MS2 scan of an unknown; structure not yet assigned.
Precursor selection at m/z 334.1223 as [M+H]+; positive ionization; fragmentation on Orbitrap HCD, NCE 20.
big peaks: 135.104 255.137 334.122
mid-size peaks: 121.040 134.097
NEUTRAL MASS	333.1147
PRECURSOR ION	C16H20N3O3S+
FRAGMENTS	255.137 C15H17N3O+; 135.104 C9H13N+; 134.097 C9H12N+; 121.040 C6H5N2O+
FORMULA	C16H19N3O3S
GROUPS	amide, aniline nitrogen, sulfonamide, benzene ring, pyridine
SMILES	c1c(C)ccc(C)c1N(CC(=O)Nc1cccnc1)S(C)(=O)=O
